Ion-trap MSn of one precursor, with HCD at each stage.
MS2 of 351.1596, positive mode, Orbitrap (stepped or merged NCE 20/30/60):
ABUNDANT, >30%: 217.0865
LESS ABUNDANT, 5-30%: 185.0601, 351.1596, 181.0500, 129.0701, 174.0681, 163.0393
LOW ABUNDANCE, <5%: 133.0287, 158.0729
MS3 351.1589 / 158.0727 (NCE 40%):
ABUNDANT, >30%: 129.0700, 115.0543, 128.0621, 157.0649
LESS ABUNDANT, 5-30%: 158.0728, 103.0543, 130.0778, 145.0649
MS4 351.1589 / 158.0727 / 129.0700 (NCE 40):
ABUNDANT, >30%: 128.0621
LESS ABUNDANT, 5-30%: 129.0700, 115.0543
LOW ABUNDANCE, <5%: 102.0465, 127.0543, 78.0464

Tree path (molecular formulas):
C22H23O4+, minus C11H13O3 gives C11H10O+, minus CHO gives C10H9+
Adduct: [M+H]+
Formula: C22H22O4
Class: Organoheterocyclic compounds > Benzopyrans > 1-benzopyrans
Smiles: COc1ccc(C=CC(=O)c2ccc(OC)c3c2OC(C)(C)C=C3)cc1
Name: Millepachine
